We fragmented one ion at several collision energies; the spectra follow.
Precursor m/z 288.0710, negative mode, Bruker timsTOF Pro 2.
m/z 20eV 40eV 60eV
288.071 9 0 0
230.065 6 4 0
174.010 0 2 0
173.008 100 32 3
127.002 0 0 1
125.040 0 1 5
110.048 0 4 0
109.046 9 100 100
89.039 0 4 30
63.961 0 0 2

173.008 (C7H6FO2S-) rules the low-energy spectrum, and 109.046 (C7H6F-) rules the high-energy one.
By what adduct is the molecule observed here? [M-H]-. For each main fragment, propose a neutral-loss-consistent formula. 173.008 C7H6FO2S-; 109.046 C7H6F-; 89.039 C7H5-. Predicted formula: C12H16FNO4S. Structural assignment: CCCN(CC(=O)O)S(=O)(=O)c1ccc(F)cc1C.
